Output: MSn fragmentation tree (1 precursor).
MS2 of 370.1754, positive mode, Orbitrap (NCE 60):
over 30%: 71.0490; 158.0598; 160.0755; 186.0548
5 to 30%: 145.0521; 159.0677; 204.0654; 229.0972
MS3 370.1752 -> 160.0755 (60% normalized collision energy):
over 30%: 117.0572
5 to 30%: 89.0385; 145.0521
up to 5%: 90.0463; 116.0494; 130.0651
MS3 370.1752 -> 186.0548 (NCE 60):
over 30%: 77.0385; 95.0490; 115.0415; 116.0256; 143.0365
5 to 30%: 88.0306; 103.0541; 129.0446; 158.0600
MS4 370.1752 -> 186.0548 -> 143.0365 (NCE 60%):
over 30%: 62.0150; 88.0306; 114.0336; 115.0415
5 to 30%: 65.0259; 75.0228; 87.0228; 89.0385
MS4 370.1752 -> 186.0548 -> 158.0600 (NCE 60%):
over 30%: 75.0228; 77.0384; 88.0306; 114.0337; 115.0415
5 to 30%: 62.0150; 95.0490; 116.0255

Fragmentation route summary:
C20H24N3O4+ -(C10H14N2O3)-> C10H10NO+
C20H24N3O4+ -(C9H16N2O2)-> C11H8NO2+ -(C2H3O)-> C9H5NO+
C20H24N3O4+ -(C9H16N2O2)-> C11H8NO2+ -(CO)-> C10H8NO+
How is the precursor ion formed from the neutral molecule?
[M+H]+
What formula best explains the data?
C20H23N3O4
Which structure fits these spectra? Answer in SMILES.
COc1ccc2nccc(C(=O)N3CCN(C(=O)C4CCCO4)CC3)c2c1
